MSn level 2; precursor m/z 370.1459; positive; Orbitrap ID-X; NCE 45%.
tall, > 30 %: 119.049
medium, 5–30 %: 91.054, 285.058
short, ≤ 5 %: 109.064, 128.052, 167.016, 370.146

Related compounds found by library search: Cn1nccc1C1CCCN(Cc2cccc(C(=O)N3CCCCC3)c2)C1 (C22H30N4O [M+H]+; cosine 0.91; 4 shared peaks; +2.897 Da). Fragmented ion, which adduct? [M+H]+. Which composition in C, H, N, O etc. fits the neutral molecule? C21H23NO3S. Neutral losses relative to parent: C5H11N (piperidine) to 285.058. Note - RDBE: 11. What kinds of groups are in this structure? ester, methoxy, benzene ring, piperidine. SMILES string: COc1ccc(C(=S)N2CCCCC2)cc1OC(=O)c1cccc(C)c1.
